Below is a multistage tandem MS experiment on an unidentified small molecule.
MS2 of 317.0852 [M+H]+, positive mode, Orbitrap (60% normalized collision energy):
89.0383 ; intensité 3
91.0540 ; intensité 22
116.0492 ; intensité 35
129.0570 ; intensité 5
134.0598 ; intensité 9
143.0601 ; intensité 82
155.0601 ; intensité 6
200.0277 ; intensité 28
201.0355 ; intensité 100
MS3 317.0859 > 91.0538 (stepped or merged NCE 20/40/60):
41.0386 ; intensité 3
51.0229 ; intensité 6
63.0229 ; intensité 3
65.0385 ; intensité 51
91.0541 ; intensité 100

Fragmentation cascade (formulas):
C18H13N4S+ -(C11H6N4S)-> C7H7+
Q: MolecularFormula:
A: C18H12N4S
Q: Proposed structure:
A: N#Cc1ccccc1CSc1nnc2ccc3ccccc3n12
